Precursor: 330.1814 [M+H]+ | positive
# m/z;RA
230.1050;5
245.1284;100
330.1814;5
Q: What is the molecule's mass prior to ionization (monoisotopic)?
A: 329.1739
Q: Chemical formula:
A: C18H23N3O3
Q: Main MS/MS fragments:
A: 245.1284 C14H17N2O2+; 230.1050 C13H14N2O2+
Q: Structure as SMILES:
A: COc1cc(OC)c2nc(C)c3c(c2c1)CN(C(=O)NC(C)C)C3
Q: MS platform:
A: Orbitrap ID-X
Q: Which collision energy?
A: NCE 30%
